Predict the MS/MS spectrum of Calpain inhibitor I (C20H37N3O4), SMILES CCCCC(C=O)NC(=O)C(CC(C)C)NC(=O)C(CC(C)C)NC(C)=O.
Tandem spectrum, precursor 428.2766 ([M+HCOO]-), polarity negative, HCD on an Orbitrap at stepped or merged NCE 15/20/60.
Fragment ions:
[41.998, 0.03] [58.029, 0.04] [82.066, 0.02] [124.076, 0.02] [129.103, 0.06] [130.087, 0.02] [170.106, 0.02] [197.165, 0.03] [199.181, 0.03] [225.160, 0.04] [227.176, 0.10] [382.269, 1.00]
